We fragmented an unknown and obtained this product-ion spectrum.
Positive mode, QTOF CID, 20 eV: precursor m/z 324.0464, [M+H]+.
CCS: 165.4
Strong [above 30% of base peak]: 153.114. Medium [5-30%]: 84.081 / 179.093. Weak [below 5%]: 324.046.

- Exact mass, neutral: 323.0382
- What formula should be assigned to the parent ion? C12H15BrN5O+
- Can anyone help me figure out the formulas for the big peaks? 179.093 C8H11N4O+, 153.114 C7H13N4+, 84.081 C5H10N+
- Identify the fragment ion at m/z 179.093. C8H11N4O+
- What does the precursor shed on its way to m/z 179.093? C4H4BrN
- Which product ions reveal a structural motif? 84.081 = tetrahydropyridinium (piperidine type)
- Which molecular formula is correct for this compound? C12H14BrN5O
- What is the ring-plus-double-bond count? 8
- Substructures: amide; piperidine; aryl bromide
- Tentative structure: O=C(c1cc(Br)c[nH]1)N1CCCCC1c1nc[nH]n1
